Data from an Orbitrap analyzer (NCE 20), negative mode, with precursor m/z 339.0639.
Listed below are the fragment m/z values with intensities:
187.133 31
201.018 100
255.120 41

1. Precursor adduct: [M+Cl]-
2. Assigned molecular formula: C16H16O6
3. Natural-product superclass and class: Shikimates and Phenylpropanoids > Coumarins > Furocoumarins
4. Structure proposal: CC(C)(O)C(O)COc1c2ccoc2cc2oc(=O)ccc12
5. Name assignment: Oxypeucedanin
6. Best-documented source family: Apiaceae
